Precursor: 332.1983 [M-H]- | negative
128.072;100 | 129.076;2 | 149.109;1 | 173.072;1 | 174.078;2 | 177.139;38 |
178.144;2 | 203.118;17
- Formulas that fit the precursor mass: C18H27N3O3 (+1.0 ppm), C17H32ClNO3 (-4.5 ppm), C13H27F4N3O2 (+4.9 ppm), C18H30ClF2N (+6.3 ppm), C13H25F2N7O (-9.9 ppm); 17 CHNOPSFCl formulas within 10 ppm
- From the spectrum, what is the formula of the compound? C18H27N3O3
- Assign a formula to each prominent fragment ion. 203.118 C12H15N2O-; 177.139 C11H17N2-; 128.072 C6H10NO2-
- What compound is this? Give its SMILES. c1(CC(=O)N2CCC(C)(C(=O)O)C2)c(C)nc(C(C)CC)nc1C
- Instrument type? Bruker timsTOF Pro 2
- Collision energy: 40 eV
- Collision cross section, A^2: 205.6
